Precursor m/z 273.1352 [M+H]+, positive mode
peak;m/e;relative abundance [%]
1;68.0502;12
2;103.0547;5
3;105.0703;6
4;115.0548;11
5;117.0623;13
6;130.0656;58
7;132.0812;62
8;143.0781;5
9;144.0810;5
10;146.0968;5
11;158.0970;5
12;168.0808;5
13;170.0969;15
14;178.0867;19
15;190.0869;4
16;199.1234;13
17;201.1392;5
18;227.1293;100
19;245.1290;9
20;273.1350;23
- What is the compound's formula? C14H16N4O2
- Peak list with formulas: 227.1293 C13H15N4+, 132.0812 C9H10N+, 130.0656 C9H8N+
- Give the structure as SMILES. Cn1cc(CN2Cc3ccccc3CC2C(=O)O)nn1
- MS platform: Bruker timsTOF Pro 2
- Energy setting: stepped 20/40/60 eV
- Collision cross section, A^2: 161.8
